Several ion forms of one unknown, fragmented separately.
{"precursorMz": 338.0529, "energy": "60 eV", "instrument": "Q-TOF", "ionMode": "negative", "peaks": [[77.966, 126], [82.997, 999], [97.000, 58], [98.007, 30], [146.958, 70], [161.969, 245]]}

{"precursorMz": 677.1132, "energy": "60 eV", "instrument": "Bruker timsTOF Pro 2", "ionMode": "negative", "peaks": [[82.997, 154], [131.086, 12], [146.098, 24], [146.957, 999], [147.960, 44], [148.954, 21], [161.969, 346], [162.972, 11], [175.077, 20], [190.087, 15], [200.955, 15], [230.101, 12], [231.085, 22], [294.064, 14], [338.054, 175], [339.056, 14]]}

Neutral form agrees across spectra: 339.0602 from 338.0529 as [M-H]-; 339.0602 from 677.1132 as [2M-H]-.
Formula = C15H17NO4S2
Fragments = from the [2M-H]- precursor, 338.054 C15H16NO4S2-, 161.969 C4H4NO2S2-, 146.957 C4H3O2S2-, 82.997 C4H3S-
Smiles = Cc1cc(C)cc(CC(NS(=O)(=O)c2ccsc2)C(=O)O)c1
